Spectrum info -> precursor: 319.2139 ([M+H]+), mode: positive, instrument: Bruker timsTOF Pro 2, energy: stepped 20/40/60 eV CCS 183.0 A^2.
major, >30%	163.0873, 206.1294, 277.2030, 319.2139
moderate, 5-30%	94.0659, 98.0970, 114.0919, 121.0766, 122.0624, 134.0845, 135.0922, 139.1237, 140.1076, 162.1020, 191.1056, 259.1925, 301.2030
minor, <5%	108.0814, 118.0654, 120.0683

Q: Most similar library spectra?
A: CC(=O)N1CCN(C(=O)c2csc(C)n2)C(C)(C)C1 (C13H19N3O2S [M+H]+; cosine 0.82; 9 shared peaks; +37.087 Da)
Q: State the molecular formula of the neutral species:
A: C17H26N4O2
Q: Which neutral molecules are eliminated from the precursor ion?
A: C2H2O (ketene) to 277.2030
Q: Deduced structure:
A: CC(=O)N1CCN(C(=O)c2cnc(C(C)(C)C)nc2)C(C)(C)C1
Q: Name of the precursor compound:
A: 1-[4-(2-tert-butylpyrimidine-5-carbonyl)-3,3-dimethylpiperazin-1-yl]ethan-1-one
